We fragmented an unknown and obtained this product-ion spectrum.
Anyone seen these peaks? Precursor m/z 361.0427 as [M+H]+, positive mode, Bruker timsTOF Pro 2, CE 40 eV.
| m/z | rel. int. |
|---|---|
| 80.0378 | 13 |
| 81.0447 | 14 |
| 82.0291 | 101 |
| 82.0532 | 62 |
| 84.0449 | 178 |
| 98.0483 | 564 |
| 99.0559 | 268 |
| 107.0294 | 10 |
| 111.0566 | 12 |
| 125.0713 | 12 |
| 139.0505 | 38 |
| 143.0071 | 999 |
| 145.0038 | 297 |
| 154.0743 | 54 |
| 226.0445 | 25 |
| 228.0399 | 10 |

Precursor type [M+H]+; M(neutral) = 361.0427 - 1.0073 = 360.0354 Da.
Elemental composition C14H14ClFN2O4S (+2.1 ppm, RDBE 8), picked from 168 formulas within 10 ppm.
My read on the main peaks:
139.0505 C6H7N2O2+, loss of C8H8ClFO2S
99.0559 C4H7N2O+, loss of C10H8ClFO3S
98.0483 C4H6N2O+, loss of C10H9ClFO3S
84.0449 C4H6NO+, loss of C10H9ClFNO3S
82.0532 C4H6N2+, loss of C10H9ClFO4S
82.0291 C4H4NO+, loss of C10H11ClFNO3S
Structural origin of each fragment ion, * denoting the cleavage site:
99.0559 *Nc1cc(C)no1
98.0483 *Nc1cc(C)no1
84.0449 *c1cc(C)no1
82.0291 *c1cc(C)no1
Here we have 2-[(2-chloro-6-fluorophenyl)methanesulfonyl]-N-(3-methyl-1,2-oxazol-5-yl)propanamide, C14H14ClFN2O4S, whose SMILES is Cc1cc(NC(=O)C(C)S(=O)(=O)Cc2c(F)cccc2Cl)on1.
